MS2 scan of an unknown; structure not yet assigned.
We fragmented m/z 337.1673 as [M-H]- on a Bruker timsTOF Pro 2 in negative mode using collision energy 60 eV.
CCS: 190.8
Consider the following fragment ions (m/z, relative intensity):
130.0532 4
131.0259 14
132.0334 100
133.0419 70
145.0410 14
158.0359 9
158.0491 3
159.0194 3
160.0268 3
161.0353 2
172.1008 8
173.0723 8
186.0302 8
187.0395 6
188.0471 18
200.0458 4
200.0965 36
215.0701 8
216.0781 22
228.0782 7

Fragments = 200.0965 C12H12N2O-; 133.0419 C7H5N2O-; 132.0334 C7H4N2O-
Formula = C19H22N4O2
Rdbe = 11
Smiles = N#CCCN(C(=O)c1ccc2c(c1)[nH]c(=O)n2C1CCCC1)C1CC1
